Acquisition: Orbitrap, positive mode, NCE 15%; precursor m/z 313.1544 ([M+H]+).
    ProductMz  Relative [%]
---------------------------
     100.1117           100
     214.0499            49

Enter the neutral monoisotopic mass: 312.1474
Possible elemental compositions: C18H20N2O3 (-0.9 ppm), C12H21N6O2P (+2.4 ppm), C11H17FN8O2 (+4.1 ppm), C15H21FN2O4 (-4.5 ppm); 19 CHNOPSFCl formulas within 5 ppm
Predicted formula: C18H20N2O3
Ring/double-bond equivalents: 10
Report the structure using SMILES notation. CC1CCCN(C(=O)c2ccccc2NC(=O)c2ccco2)C1
